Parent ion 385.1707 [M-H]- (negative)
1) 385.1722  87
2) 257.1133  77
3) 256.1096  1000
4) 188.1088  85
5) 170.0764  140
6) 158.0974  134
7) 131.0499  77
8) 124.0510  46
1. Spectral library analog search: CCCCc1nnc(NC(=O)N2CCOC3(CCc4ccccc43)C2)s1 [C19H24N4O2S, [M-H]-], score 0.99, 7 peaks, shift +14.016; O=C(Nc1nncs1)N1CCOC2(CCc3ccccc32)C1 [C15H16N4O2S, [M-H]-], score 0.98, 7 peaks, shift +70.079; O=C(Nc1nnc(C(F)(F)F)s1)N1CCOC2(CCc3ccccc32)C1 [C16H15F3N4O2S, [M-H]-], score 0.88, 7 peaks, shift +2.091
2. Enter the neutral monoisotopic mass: 386.1776
3. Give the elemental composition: C20H26N4O2S
4. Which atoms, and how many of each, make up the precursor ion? C20H25N4O2S-
5. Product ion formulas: 188.1088 C12H14NO-, 170.0764 C7H12N3S-, 158.0974 C11H12N-, 131.0499 C9H7O-
6. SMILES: CCC(CC)c1nnc(NC(=O)N2CCOC3(CCc4ccccc43)C2)s1
7. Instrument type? Bruker timsTOF Pro 2
8. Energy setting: 40 eV
9. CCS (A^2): 202.7
